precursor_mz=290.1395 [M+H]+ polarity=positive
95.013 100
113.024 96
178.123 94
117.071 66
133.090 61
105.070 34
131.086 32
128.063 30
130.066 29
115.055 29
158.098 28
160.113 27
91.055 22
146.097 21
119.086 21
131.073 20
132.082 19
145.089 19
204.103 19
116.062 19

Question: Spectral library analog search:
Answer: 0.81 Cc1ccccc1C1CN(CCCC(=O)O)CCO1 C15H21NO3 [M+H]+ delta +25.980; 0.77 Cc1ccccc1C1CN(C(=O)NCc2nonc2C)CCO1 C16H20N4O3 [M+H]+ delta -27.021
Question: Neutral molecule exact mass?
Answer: 289.1314
Question: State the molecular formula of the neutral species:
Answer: C16H19NO4
Question: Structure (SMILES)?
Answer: Cc1ccccc1C1CN(C(=O)C2(C(=O)O)CC2)CCO1
Question: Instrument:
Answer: Bruker timsTOF Pro 2
Question: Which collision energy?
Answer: 40 eV
Question: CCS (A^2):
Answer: 166.2
